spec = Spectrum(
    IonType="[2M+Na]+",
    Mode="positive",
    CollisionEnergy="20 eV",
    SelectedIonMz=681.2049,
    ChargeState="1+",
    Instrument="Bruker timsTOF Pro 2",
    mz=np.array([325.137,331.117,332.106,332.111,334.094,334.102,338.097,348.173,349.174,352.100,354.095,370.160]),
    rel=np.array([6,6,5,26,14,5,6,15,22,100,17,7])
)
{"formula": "C18H19NO3S", "precursor_ion": "C36H38N2NaO6S2+"}
